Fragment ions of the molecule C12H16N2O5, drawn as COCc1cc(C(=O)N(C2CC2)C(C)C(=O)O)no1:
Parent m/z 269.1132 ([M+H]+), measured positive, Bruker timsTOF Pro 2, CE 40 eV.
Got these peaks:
strong:
84.082 [C5H10N+] / 140.035 [C6H6NO3+]
medium:
110.061 [C6H8NO+]
weak:
82.066 [C5H8N+] / 83.050 / 135.092 [C8H11N2+] / 158.046
Ion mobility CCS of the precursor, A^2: 158.3
